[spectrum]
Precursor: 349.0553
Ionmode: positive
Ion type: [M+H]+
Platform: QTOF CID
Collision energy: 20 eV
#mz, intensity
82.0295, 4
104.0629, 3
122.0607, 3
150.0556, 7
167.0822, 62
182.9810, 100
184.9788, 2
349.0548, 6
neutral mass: 348.0473
precursor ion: C16H18BrN2O2+
fragments: 182.9810 C8H8Br+, 167.0822 C8H11N2O2+, 150.0556 C8H8NO2+
formula: C16H17BrN2O2
rdbe: 9
groups: amide, benzene ring, aryl bromide
smiles: Cc1cc(C2(C(=O)NC(C)c3ccc(Br)cc3)CC2)on1
name: N-[1-(4-bromophenyl)ethyl]-1-(3-methyl-1,2-oxazol-5-yl)cyclopropane-1-carboxamide
